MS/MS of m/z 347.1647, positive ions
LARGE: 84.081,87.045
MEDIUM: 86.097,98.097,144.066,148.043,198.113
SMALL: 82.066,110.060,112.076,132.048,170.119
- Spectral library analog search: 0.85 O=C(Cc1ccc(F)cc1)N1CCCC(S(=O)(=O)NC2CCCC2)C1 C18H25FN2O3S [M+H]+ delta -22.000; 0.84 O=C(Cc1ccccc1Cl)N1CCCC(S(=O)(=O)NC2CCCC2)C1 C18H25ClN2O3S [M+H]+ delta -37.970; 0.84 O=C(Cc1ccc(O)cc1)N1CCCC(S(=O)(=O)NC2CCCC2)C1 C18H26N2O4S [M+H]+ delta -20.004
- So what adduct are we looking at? [M+H]+
- Formula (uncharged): C15H26N2O5S
- Which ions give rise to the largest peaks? 198.113 C10H16NO3+; 148.043 C5H10NO2S+; 144.066 C6H10NO3+; 110.060 C6H8NO+; 98.097 C6H12N+; 87.045 C4H7O2+; 86.097 C5H12N+; 84.081 C5H10N+
- Diagnostic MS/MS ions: 84.081 = tetrahydropyridinium (piperidine type)
- Proposed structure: N1(C(=O)C2COCCO2)CCC(S(=O)(=O)N2CCCCC2)CC1
- MS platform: Bruker timsTOF Pro 2
- Which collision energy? 40 eV
- CCS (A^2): 175.8
